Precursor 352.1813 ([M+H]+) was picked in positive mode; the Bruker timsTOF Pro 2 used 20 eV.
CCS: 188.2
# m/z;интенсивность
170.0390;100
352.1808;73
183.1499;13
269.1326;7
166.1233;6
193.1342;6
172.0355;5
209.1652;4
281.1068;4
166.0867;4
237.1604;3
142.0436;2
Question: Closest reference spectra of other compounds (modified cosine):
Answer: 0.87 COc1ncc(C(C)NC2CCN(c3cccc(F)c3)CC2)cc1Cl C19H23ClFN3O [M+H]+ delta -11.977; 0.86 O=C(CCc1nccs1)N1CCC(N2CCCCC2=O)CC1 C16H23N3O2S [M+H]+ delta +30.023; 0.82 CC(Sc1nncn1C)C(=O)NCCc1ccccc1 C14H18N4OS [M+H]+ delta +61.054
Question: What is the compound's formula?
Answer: C16H25N5O2S
Question: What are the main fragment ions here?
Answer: 269.1326 C13H21N2O2S+; 193.1342 C11H17N2O+; 183.1499 C10H19N2O+; 170.0390 C6H8N3OS+; 166.1233 C10H16NO+
Question: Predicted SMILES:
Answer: CC(Sc1nncn1C)C(=O)NC1CCC(C(=O)N2CCCC2)C1
Question: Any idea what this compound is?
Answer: 2-[(4-methyl-4H-1,2,4-triazol-3-yl)sulfanyl]-N-[(1S,3R)-3-(pyrrolidine-1-carbonyl)cyclopentyl]propanamide
